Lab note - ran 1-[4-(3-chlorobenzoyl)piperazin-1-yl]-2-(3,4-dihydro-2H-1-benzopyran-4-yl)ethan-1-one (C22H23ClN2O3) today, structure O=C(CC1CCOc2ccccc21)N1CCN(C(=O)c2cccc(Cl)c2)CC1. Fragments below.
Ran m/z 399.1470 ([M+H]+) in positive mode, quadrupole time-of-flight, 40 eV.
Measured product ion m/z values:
105.070 (17%) = C8H9+
111.000 (5%) = C6H4Cl+
131.050 (6%) = C9H7O+
133.066 (81%) = C9H9O+
138.995 (100%) = C7H4ClO+
182.037 (15%) = C9H9ClNO+
208.053 (3%) = C11H11ClNO+
225.080 (48%) = C11H14ClN2O+
